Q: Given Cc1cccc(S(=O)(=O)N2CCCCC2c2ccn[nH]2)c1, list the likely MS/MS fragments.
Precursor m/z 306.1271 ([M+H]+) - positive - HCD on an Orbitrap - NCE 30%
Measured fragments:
(81.0447 6)
(109.0647 5)
(123.0916 6)
(134.0839 4)
(135.0916 100)
(155.0161 8)
(224.0742 5)
(306.1274 9)
